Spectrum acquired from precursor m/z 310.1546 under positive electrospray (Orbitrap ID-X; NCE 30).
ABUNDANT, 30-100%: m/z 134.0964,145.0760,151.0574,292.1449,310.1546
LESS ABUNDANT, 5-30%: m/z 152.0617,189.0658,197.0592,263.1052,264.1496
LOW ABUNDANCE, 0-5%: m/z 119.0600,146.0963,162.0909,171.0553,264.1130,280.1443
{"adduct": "[M+H]+", "neutral_mass": "309.1477", "precursor_ion": "C18H20N3O2+", "fragments": "292.1449 C18H18N3O+, 264.1496 C17H18N3+, 189.0658 C10H9N2O2+, 145.0760 C9H9N2+, 134.0964 C9H12N+", "neutral_losses": "H2O (water) to 292.1449", "formula": "C18H19N3O2", "rdbe": "11", "smiles": "C(C(=O)N(CC)c1ccccc1)n1c(CO)nc2ccccc21"}
